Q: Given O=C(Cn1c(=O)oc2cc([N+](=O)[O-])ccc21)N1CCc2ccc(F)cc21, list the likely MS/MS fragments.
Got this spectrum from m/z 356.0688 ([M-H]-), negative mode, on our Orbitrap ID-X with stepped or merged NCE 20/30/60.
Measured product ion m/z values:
204.046 Th, 100; 191.010 Th, 71 <C8H3N2O4->; 219.004 Th, 58 <C9H3N2O5->; 105.022 Th, 50 <C6H3NO->; 356.068 Th, 49 <C17H11FN3O5->; 192.017 Th, 48 <C8H4N2O4->; 163.015 Th, 47 <C7H3N2O3->; 134.041 Th, 37 <C8H5FN->; 136.057 Th, 34 <C8H7FN->; 133.017 Th, 32 <C7H3NO2->; 312.079 Th, 23 <C16H11FN3O3->; 162.020 Th, 13 <C8H4NO3->; 138.019 Th, 11; 45.993 Th, 9 <NO2->; 134.025 Th, 8 <C7H4NO2->; 161.012 Th, 6 <C8H3NO3->
